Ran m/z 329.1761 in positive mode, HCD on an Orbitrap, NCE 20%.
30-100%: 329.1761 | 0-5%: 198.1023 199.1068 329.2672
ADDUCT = [M+H]+
FORMULA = C21H20N4
SMILES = c1ccc2c(CCNc3ccc(Nc4ccncc4)cc3)c[nH]c2c1
NAME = Serdemetan
